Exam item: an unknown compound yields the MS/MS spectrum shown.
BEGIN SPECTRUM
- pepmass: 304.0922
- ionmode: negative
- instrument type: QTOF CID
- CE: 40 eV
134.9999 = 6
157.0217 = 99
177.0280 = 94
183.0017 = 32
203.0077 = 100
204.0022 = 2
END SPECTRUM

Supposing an [M-H]- ion, M works out to 304.0922 + 1.0073 = 305.0995 Da.
formula_candidates=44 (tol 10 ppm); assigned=C12H14F3N3O3; error=+2.5 ppm; rdbe=6
Formulas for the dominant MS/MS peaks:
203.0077 C7H2F3N2O2-, loss of C5H11NO
183.0017 C7HF2N2O2-, loss of C5H12FNO
177.0280 C6H4F3N2O-, loss of C6H9NO2
157.0217 C6H3F2N2O-, loss of C6H10FNO2
Fragment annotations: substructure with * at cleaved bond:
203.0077 *C(=O)Nc1cc(C(F)(F)F)c[nH]c1=O
177.0280 *Nc1cc(C(F)(F)F)c[nH]c1=O
It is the C12H14F3N3O3 compound drawn as O=C(NCC1CCOC1)Nc1cc(C(F)(F)F)c[nH]c1=O.
